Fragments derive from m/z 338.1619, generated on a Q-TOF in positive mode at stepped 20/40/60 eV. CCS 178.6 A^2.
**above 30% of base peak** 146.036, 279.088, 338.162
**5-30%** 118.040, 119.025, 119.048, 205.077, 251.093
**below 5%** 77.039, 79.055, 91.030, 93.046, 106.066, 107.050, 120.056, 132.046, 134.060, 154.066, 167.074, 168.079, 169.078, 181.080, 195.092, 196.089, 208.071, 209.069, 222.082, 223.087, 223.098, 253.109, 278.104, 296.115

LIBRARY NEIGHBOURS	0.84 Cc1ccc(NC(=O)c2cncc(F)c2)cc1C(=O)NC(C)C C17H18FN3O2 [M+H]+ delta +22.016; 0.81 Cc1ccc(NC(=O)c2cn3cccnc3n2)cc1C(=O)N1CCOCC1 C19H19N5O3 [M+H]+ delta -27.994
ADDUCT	[M+H]+
FORMULA	C18H19N5O2
FRAGMENTS	279.088 C15H11N4O2+, 251.093 C14H11N4O+, 146.036 C7H4N3O+
GROUPS	amide; benzene ring; pyridine
SMILES	Cc1ccc(NC(=O)c2ccc3nncn3c2)cc1C(=O)NC(C)C
